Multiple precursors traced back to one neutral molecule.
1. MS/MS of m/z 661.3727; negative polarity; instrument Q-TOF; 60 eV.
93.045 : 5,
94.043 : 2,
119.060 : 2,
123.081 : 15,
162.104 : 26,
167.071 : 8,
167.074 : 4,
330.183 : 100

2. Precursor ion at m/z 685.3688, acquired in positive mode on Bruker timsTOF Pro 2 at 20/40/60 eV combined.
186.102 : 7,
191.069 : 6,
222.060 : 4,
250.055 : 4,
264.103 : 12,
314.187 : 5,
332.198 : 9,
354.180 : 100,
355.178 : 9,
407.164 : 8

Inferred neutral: 331.1900 from 661.3727 as [2M-H]-, 331.1898 from 685.3688 as [2M+Na]+
{"formula": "C18H25N3O3", "fragments": "from the [2M+Na]+ precursor, 354.180 C18H25N3NaO3+, 314.187 C18H24N3O2+, 191.069 C11H11O3+, 186.102 C11H12N3+", "smiles": "O=C(O)CC1(CC(=O)N2CCN(c3ccccn3)CC2)CCCC1"}
